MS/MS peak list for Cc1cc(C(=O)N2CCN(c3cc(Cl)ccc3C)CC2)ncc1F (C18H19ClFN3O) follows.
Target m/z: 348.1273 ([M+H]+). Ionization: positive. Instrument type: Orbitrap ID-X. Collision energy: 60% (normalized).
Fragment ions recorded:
# 30-100%
128.0501
# 5-30%
137.0506 156.0451 181.0769 207.0927
# 0-5%
133.0882 168.0572 177.0820 305.0851
